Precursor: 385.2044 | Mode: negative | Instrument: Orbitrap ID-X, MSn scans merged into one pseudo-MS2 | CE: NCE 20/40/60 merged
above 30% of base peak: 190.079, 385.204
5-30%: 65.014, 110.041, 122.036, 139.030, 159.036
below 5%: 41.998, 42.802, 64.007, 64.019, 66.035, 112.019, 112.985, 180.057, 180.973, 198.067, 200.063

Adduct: [M-H]-
Neutral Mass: 386.2118
Formula: C21H27FN4O2
Diagnostic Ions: 41.998 = cyanate
Smiles: Cc1cc(NC(=O)CNC2CCCC23CCOCC3)n(-c2ccc(F)cc2)n1
